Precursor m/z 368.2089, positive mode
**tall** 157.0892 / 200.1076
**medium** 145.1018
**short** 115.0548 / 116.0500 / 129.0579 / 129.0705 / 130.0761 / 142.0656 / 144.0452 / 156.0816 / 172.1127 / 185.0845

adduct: [M+H]+
neutral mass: 367.2008
formula: C20H25N5O2
precursor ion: C20H26N5O2+
rdbe: 11
smiles: CC(C)(C)c1ccc2cc(C(=O)N3CCOC(Cn4ccnn4)C3)[nH]c2c1
instrument: Bruker timsTOF Pro 2
collision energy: 60 eV
ccs: 195.3
